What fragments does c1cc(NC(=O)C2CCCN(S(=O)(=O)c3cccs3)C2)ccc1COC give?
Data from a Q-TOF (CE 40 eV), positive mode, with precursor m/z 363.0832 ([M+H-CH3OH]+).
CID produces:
106.065:1.000(C7H8N+)  146.957:0.467(C4H3O2S2+)  175.984:0.097(C5H6NO2S2+)  230.029:0.087(C9H12NO2S2+)  166.070:0.075  178.067:0.073  230.035:0.059  79.054:0.031(C6H7+)  148.951:0.024  232.025:0.024
